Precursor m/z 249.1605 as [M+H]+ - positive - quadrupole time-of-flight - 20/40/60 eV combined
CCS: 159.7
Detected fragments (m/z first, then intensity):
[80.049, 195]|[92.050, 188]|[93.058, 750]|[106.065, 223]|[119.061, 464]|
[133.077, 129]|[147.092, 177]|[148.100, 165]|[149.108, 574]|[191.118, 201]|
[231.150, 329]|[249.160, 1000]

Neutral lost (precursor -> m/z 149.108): C5H8O2
So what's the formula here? C14H20N2O2
Functional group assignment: amide, alcohol, pyridine
Output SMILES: CC(C)(O)CC(=O)N(Cc1ccncc1)C1CC1
